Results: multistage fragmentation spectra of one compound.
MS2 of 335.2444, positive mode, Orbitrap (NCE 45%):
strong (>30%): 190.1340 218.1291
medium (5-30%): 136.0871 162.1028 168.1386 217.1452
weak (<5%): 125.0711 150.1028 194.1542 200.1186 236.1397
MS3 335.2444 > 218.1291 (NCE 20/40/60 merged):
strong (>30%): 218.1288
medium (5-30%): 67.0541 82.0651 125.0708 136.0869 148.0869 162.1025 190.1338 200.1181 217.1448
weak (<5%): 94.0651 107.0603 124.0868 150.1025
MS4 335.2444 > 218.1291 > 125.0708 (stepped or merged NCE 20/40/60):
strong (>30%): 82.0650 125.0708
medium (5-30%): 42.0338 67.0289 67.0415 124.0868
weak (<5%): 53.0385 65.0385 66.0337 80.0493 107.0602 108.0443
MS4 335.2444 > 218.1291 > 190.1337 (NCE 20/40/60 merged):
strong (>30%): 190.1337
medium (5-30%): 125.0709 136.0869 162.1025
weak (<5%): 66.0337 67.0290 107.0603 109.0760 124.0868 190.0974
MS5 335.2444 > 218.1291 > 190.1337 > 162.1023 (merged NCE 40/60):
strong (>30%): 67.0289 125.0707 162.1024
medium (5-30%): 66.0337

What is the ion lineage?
C18H31N4O2+ -(C6H15NO)-> C12H16N3O+ -(C6H7N)-> C6H9N2O+
C18H31N4O2+ -(C6H15NO)-> C12H16N3O+ -(CO)-> C11H16N3+ -(C2H4)-> C9H12N3+
adduct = [M+H]+
formula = C18H30N4O2
smiles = CCC(C)C(CO)NC(=O)C1CCCN(c2nc(C)cc(C)n2)C1
